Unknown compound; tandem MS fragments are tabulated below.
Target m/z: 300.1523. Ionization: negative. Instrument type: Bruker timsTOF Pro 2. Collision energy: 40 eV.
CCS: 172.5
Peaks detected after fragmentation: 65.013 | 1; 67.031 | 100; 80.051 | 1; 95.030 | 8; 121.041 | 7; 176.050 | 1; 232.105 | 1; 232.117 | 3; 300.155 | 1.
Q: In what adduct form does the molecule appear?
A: [M-H]-
Q: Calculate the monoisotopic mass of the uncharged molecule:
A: 301.1590
Q: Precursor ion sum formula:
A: C17H19FN3O-
Q: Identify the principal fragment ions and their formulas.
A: 121.041 C6H5N2O-; 95.030 C6H4F-
Q: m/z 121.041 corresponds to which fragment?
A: C6H5N2O-
Q: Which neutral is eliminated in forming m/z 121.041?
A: C11H14FN
Q: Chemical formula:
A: C17H20FN3O
Q: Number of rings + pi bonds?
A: 9
Q: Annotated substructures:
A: amide, benzene ring, pyrazole, aryl fluoride
Q: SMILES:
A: O=C(CCn1cccn1)NC(c1ccc(F)cc1)C1CCC1
